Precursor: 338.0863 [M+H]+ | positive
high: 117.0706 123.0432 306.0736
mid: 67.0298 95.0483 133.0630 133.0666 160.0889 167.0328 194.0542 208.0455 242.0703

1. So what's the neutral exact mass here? 337.0784
2. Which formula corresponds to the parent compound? C16H16FNO4S
3. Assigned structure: Cc1c(F)cccc1S(=O)(=O)NCC(C(=O)O)c1ccccc1
4. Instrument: Bruker timsTOF Pro 2
5. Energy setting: stepped 20/40/60 eV
6. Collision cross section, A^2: 182.9
